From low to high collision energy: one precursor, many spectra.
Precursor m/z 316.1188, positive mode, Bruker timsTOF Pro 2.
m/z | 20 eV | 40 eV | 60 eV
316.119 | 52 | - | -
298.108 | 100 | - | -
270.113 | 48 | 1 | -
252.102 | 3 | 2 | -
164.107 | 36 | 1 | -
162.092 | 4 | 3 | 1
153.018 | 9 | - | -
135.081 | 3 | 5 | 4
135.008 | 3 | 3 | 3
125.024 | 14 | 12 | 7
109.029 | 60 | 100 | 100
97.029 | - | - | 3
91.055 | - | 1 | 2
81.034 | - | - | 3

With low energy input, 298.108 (C17H16NO4+) is the prominent product ion; with high energy input, 109.029 (C6H5O2+) is.
- Adduct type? [M+H]+
- Key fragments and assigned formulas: 298.108 C17H16NO4+; 270.113 C16H16NO3+; 164.107 C10H14NO+; 125.024 C6H5O3+; 109.029 C6H5O2+
- Formula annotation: C17H17NO5
- SMILES: COc1ccc2c(c1)CN(C(=O)c1ccoc1CC(=O)O)CC2
- Compound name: 2-[3-(7-methoxy-1,2,3,4-tetrahydroisoquinoline-2-carbonyl)furan-2-yl]acetic acid
